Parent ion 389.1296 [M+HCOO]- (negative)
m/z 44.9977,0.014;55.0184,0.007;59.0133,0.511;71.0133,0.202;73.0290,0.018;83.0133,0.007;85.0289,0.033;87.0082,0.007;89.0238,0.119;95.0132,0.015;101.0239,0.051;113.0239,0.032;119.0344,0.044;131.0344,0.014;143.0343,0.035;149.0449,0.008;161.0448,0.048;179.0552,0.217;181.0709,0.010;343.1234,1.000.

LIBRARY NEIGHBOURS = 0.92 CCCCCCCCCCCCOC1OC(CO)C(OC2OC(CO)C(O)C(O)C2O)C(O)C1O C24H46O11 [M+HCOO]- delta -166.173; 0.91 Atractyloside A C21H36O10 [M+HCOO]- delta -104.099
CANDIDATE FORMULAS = C18H26Cl2O2 (+1.2 ppm), C15H14F2N8 (+1.3 ppm), C12H24O11 (-1.3 ppm), C17H20N4O2S (+2.0 ppm), C14H24ClF3N2S (+3.8 ppm); 32 CHNOPSFCl formulas within 5 ppm
FORMULA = C12H24O11
FRAGMENTS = 343.1234 C12H23O11-; 179.0552 C6H11O6-; 89.0238 C3H5O3-; 71.0133 C3H3O2-; 59.0133 C2H3O2-
DIAGNOSTIC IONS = 113.0239 = hexuronic-acid or hexose ring fragment, 59.0133 = acetate or sugar cross-ring ion
CLASS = Lipids and lipid-like molecules > Fatty Acyls > Fatty acyl glycosides
GROUPS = alcohol; glycoside
SMILES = C(O)(CO)C(O)C(OC1OC(CO)C(O)C(O)C1O)C(O)CO
REPORTED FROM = Helianthus annuus
INSTRUMENT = Orbitrap ID-X
COLLISION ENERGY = stepped or merged NCE 15/20/60
